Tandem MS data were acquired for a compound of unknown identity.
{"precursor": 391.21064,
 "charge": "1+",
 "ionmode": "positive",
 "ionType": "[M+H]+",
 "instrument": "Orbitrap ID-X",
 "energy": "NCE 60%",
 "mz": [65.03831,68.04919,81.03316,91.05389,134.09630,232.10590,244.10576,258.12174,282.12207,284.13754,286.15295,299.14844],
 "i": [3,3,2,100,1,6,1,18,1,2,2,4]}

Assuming [M+H]+, what neutral mass results? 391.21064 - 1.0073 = 390.2034 Da.
38 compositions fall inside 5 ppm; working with C21H25F3N4 (+0.6 ppm; RDBE 10).
Taking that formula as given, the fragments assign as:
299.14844 C14H18F3N4+, loss of toluene (C7H8)
258.12174 C12H15F3N3+, loss of C9H11N
232.10590 C10H13F3N3+, loss of C11H13N
91.05389 C7H7+, loss of C14H19F3N4; benzyl/tropylium
Possible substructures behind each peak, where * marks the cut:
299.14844 *N1CCN(c2nc3c(c(C(F)(F)F)n2)CCCCC3)CC1
232.10590 *N(*)c1nc2c(c(C(F)(F)F)n1)CCCCC2
91.05389 *Cc1ccccc1
The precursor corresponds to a C21H25F3N4 species with structure FC(F)(F)c1nc(N2CCN(Cc3ccccc3)CC2)nc2c1CCCCC2.
